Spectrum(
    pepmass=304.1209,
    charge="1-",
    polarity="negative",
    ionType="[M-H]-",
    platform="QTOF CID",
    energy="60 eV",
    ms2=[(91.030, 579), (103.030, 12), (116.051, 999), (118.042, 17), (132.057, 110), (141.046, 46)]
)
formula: C17H15N5O
name: N-(2-{[1,2,4]triazolo[4,3-a]pyridin-3-yl}ethyl)-1H-indole-2-carboxamide
smiles: C(CNC(=O)c1cc2ccccc2[nH]1)c1nnc2ccccn12
